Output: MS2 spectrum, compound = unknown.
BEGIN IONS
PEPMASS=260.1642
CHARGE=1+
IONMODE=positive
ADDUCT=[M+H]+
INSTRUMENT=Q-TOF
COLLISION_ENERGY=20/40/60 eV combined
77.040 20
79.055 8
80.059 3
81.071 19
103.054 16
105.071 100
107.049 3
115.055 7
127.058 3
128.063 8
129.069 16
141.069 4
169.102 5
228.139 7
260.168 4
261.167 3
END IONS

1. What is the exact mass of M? 259.1572
2. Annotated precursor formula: C16H22NO2+
3. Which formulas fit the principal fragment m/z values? 228.139 C15H18NO+; 115.055 C9H7+; 105.071 C8H9+; 103.054 C8H7+; 81.071 C6H9+; 79.055 C6H7+; 77.040 C6H5+
4. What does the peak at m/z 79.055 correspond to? C6H7+
5. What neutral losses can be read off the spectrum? CH4O (methanol) to 228.139
6. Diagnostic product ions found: 77.040 = phenyl
7. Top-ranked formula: C16H21NO2
8. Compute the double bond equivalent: 7
9. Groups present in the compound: amide, methoxy, benzene ring
10. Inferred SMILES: COCc1cccc(CNC(=O)CC2C=CCC2)c1
11. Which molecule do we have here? 2-(cyclopent-2-en-1-yl)-N-{[3-(methoxymethyl)phenyl]methyl}acetamide
